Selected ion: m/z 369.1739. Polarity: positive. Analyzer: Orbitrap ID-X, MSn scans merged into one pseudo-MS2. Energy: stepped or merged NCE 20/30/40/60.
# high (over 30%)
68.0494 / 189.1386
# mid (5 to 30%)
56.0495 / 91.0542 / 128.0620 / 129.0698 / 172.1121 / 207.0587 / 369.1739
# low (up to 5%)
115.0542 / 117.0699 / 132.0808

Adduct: [M+H]+
Formula: C20H24N4OS
Smiles: n1c(C(C)N2CC(N)C(c3ccccc3)C2)[nH]c(=O)c2c(C)c(C)sc12
